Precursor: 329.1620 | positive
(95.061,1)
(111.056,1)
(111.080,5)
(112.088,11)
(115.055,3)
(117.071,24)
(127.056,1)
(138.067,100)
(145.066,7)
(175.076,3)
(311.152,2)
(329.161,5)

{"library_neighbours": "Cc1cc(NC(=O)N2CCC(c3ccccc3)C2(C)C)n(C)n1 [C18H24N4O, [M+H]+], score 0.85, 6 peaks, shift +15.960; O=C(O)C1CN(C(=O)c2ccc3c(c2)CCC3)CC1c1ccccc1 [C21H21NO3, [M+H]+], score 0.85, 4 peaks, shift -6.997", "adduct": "[M+H]+", "formula": "C17H20N4O3", "fragments": "138.067 C6H8N3O+, 117.071 C9H9+, 112.088 C5H10N3+", "smiles": "Cc1nn(C)c(N)c1C(=O)N1CCCC1c1ccc2c(c1)OCO2", "instrument": "Bruker timsTOF Pro 2", "collision_energy": "40 eV", "ccs": "172.0"}
